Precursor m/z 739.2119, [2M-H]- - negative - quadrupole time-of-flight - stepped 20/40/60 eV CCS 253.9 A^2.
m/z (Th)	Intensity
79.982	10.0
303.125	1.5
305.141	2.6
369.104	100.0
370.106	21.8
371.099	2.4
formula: C18H18N4O3S
groups: amide, sulfonamide, benzene ring, pyrazole
smiles: NS(=O)(=O)Cc1ccc(NC(=O)c2cnn(Cc3ccccc3)c2)cc1
